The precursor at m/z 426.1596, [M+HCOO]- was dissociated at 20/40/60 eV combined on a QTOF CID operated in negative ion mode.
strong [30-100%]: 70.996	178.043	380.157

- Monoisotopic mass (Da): 381.1623
- What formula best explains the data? C20H23N5OS
- Precursor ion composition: C21H24N5O3S-
- Main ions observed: 380.157 C20H22N5OS-, 178.043 C8H8N3S-
- Identify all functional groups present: amide; aniline nitrogen; benzene ring; pyrazole; thiazole
- Structure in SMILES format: Cc1nc(-c2cnn(C)c2)sc1C(=O)NCCN1c2ccccc2CC1C
